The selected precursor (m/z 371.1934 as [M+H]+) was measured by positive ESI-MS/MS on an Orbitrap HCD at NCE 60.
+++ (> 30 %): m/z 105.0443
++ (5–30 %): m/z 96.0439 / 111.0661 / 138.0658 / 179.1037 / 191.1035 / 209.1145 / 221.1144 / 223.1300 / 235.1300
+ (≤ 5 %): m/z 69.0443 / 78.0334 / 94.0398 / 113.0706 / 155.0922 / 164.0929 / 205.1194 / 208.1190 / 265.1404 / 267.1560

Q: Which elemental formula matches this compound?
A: C17H22N8O2
Q: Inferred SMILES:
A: C(=NNc1nc(N2CCOCC2)nc(N2CCOCC2)n1)c1ccccn1
